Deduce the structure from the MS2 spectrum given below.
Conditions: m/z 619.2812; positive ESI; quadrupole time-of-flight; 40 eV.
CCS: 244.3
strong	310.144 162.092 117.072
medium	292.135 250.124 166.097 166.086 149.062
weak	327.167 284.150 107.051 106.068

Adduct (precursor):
[2M+H]+
Which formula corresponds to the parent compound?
C19H19NO3
SMILES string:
O=C(O)CC(NC(=O)C1CCc2ccccc21)c1ccccc1
